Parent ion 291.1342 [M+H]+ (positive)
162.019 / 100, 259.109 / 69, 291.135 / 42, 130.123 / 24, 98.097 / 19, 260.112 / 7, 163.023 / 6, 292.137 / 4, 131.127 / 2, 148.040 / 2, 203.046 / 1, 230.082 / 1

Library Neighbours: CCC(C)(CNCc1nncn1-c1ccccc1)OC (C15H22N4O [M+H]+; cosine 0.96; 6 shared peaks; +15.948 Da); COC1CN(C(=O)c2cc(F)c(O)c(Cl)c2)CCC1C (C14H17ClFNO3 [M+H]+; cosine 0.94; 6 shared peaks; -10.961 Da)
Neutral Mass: 290.1267
Formula: C15H18N2O4
Smiles: COC1CCCN(C(=O)c2ccc3oc(=O)[nH]c3c2)CC1
Instrument: Bruker timsTOF Pro 2
Collision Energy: 20 eV
Ccs: 168.0
